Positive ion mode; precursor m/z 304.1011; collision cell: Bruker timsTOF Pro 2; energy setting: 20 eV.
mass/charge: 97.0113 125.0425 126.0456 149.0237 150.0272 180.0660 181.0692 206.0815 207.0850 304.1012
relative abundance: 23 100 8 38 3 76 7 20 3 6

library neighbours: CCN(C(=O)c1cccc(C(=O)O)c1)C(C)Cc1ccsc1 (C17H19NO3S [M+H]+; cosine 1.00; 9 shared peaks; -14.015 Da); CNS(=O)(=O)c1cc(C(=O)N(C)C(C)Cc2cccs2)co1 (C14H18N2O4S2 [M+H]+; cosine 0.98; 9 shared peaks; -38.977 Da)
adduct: [M+H]+
neutral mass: 303.0929
formula: C16H17NO3S
precursor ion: C16H18NO3S+
fragments: 206.0815 C11H12NO3+, 180.0660 C9H10NO3+, 149.0237 C8H5O3+, 125.0425 C7H9S+, 97.0113 C5H5S+
smiles: CC(Cc1ccsc1)N(C)C(=O)c1cccc(C(=O)O)c1
